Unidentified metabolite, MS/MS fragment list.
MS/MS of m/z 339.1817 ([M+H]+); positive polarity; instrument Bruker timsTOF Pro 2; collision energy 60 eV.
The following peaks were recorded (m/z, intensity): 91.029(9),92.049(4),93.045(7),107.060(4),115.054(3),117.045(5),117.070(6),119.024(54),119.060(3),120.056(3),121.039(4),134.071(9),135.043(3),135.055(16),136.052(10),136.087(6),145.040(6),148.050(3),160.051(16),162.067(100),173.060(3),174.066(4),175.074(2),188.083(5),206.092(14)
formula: C19H22N4O2
smiles: c1cccc2c1C(NC(=O)Nc1ccc(N3CCOCC3)nc1)CC2
